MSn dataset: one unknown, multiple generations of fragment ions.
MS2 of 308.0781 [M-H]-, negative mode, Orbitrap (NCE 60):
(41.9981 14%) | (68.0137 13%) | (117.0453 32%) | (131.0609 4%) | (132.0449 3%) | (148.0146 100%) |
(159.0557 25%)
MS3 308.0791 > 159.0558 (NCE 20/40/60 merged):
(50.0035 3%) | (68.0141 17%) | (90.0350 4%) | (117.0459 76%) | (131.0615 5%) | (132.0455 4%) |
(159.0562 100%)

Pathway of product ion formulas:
C15H10N5O3- -(C6H3N3O2)-> C9H7N2O-
1. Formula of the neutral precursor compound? C15H11N5O3
2. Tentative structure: NC(=O)c1nccnc1C(=O)Nc1cccc(-c2ncco2)c1
